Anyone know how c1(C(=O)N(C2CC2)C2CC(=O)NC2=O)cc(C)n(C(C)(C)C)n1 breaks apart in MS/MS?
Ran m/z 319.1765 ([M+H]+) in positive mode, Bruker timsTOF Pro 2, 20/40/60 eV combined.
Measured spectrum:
109.041 100 C5H5N2O+
165.103 10 C9H13N2O+
263.114 12 C12H15N4O3+
